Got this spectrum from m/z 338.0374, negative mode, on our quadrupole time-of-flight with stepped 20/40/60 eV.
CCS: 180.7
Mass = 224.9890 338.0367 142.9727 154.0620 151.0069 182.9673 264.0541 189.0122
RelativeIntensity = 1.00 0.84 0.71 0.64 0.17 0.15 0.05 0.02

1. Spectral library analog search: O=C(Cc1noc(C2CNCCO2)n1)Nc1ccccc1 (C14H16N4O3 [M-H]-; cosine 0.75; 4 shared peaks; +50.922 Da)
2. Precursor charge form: [M-H]-
3. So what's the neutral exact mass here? 339.0444
4. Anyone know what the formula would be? C14H14ClN3O3S
5. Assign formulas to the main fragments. 182.9673 C8H4ClOS-; 154.0620 C6H8N3O2-; 142.9727 C6H4ClS-
6. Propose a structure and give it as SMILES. O=C(CSc1ccccc1Cl)Nc1nnc(C2CCCO2)o1
